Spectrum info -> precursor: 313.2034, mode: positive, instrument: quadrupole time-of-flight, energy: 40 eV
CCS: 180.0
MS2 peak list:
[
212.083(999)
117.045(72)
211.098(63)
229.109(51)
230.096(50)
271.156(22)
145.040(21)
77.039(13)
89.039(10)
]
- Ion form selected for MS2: [M+H]+
- Monoisotopic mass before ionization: 312.1950
- Formulas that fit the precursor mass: C10H26ClFN8 (+2.6 ppm), C18H24N4O (+3.6 ppm), C14H29FO6 (+4.2 ppm), C14H30ClFN2O2 (-6.0 ppm), C15H28N4OS (-7.2 ppm); 18 CHNOPSFCl formulas within 10 ppm
- Which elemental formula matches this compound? C18H24N4O
- Annotate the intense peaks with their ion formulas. 229.109 C12H13N4O+, 212.083 C12H10N3O+, 211.098 C12H11N4+
- The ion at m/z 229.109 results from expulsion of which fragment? C6H12
- Functional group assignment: amide, benzene ring
- Assigned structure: N(C(=O)c1nc(C2CC2)n(-c2ccccc2)n1)(C(C)C)C(C)C
- Which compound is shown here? 5-cyclopropyl-1-phenyl-N,N-bis(propan-2-yl)-1H-1,2,4-triazole-3-carboxamide
